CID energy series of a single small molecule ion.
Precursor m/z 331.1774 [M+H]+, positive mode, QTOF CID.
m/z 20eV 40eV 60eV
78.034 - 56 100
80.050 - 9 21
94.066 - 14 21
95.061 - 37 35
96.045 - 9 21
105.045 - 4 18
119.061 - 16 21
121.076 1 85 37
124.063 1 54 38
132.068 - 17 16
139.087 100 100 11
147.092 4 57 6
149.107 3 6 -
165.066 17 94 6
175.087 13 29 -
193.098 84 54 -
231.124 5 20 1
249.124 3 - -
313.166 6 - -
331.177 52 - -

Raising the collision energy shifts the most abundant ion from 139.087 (C7H11N2O+) to 78.034 (C5H4N+).
{"fragments": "231.124 C12H15N4O+, 193.098 C10H13N2O2+, 175.087 C10H11N2O+, 165.066 C8H9N2O2+, 147.092 C9H11N2+, 139.087 C7H11N2O+, 132.068 C8H8N2+, 124.063 C6H8N2O+", "formula": "C17H22N4O3", "smiles": "COc1cccnc1N(C)C(=O)C1CCCOC1c1ccnn1C"}
